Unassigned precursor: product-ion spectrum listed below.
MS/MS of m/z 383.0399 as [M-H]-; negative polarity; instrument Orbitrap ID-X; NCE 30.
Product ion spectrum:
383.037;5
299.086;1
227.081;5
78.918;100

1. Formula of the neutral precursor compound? C19H17BrN2O2
2. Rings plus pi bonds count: 12
3. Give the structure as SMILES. O=C(Nc1cc2c3c(c1)CCC(=O)N3CCC2)c1ccccc1Br
